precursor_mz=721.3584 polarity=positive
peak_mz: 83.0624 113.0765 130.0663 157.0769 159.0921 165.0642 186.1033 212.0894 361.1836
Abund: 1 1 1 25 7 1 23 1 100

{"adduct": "[2M+H]+", "formula": "C19H22F2N4O", "precursor_ion": "C38H45F4N8O2+", "fragments": "361.1836 C19H23F2N4O+; 159.0921 C10H11N2+; 157.0769 C7H10FN2O+", "smiles": "O=C(NC1CCC(C(F)F)CC1)N1Cc2cnn(-c3ccccc3)c2C1", "instrument": "Bruker timsTOF Pro 2", "collision_energy": "60 eV", "ccs": "275.8"}
